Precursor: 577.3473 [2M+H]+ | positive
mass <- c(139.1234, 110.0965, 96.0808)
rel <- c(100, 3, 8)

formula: C14H20N6O
fragments: 139.1234 C8H15N2+, 110.0965 C7H12N+, 96.0808 C6H10N+
smiles: O=c1c2nnc(CN3CC4CCCC4(N)C3)n2ccn1C
instrument: Bruker timsTOF Pro 2
collision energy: 60 eV
ccs: 226.9
